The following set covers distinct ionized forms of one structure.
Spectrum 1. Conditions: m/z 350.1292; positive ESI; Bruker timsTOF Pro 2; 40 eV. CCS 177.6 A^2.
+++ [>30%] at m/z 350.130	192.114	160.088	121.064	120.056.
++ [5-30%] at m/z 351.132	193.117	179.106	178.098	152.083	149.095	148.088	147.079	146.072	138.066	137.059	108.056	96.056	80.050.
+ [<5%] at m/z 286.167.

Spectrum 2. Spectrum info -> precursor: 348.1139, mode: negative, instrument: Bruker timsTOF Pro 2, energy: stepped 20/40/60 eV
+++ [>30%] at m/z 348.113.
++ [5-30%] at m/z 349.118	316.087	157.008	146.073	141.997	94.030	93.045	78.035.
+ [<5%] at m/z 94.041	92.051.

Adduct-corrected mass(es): 349.1219 from 350.1292 as [M+H]+, 349.1212 from 348.1139 as [M-H]-.
Formula: C15H19N5O3S
Fragments: from the [M+H]+ precursor, 192.114 C10H14N3O+, 160.088 C9H10N3+, 152.083 C7H10N3O+, 146.072 C8H8N3+, 120.056 C6H6N3+
Smiles: COC1CC(CNS(=O)(=O)c2ccncc2)N(c2ccncn2)C1
